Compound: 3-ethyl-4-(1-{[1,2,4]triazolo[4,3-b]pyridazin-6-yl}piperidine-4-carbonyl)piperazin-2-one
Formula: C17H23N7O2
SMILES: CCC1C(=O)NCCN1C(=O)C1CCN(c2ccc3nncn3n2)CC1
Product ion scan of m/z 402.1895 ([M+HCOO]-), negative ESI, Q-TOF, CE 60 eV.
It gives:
up to 5%: 108.011 119.034 158.049. 5 to 30%: 120.036 127.088 183.080. over 30%: 134.047.
CCS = 202.0
